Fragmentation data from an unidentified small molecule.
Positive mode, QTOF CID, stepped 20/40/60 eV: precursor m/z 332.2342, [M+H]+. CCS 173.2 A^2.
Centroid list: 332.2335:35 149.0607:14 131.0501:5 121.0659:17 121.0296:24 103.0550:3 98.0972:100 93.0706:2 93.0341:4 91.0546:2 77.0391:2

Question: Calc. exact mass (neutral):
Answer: 331.2260
Question: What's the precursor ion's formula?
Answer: C19H30N3O2+
Question: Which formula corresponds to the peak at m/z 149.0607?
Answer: C9H9O2+
Question: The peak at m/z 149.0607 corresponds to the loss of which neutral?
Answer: C10H21N3
Question: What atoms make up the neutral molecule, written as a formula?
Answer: C19H29N3O2
Question: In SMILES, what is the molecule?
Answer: CCOc1ccccc1C(=O)N1CCN(CC2CCNCC2)CC1
